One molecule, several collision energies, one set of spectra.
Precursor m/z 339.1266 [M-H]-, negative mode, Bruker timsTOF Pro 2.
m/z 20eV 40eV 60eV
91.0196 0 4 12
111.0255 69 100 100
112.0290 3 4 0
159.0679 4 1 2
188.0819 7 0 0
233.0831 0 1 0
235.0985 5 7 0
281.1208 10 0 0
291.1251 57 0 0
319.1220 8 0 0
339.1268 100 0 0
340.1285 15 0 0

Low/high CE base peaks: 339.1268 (C18H16FN4O2-) / 111.0255 (C6H4FO-).
- What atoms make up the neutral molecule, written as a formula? C18H17FN4O2
- Connectivity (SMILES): CCn1cnnc1-c1ccccc1NC(=O)COc1ccccc1F
- Title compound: N-[2-(4-ethyl-4H-1,2,4-triazol-3-yl)phenyl]-2-(2-fluorophenoxy)acetamide
